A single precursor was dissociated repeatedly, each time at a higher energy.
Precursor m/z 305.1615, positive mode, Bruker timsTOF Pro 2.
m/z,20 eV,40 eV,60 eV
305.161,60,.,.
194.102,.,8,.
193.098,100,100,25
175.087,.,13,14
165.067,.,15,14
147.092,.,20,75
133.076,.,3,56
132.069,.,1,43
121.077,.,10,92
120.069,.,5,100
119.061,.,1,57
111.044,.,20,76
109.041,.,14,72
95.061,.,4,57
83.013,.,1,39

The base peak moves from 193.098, C10H13N2O2+, at the lowest energy to 120.069, C7H8N2+, at the highest.
- Which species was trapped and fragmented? [M+H]+
- What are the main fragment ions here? 193.098 C10H13N2O2+; 175.087 C10H11N2O+; 165.067 C8H9N2O2+; 147.092 C9H11N2+; 133.076 C8H9N2+; 132.069 C8H8N2+; 121.077 C7H9N2+; 120.069 C7H8N2+
- Formula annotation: C15H20N4O3
- Connectivity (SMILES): CN(Cc1ccon1)C(=O)C1CCCOC1c1nccn1C
